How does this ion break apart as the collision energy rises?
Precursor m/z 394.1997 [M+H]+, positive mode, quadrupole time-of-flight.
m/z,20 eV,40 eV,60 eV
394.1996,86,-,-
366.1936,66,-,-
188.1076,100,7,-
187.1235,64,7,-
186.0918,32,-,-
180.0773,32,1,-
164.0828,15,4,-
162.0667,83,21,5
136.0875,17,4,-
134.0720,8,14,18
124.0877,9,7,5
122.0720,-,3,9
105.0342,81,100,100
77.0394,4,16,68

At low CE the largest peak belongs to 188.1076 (C12H14NO+); by high CE, 105.0342 (C7H5O+) is largest.
{"fragments": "188.1076 C12H14NO+; 187.1235 C12H15N2+; 186.0918 C12H12NO+; 164.0828 C8H10N3O+; 162.0667 C8H8N3O+; 105.0342 C7H5O+; 77.0394 C6H5+", "formula": "C20H23N7O2", "smiles": "Cc1c(C(=O)NC2CCN(C(=O)c3ccccc3)CC2)nnn1-c1ccn(C)n1"}
